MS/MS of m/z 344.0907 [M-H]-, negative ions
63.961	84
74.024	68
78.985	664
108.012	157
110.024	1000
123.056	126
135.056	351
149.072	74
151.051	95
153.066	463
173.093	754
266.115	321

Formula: C13H19N3O6S
Smiles: C(=O)(c1ccc[nH]1)N1CCOC(CN(CC(=O)O)S(C)(=O)=O)C1
Instrument: Bruker timsTOF Pro 2
Collision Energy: 40 eV
Ccs: 171.0
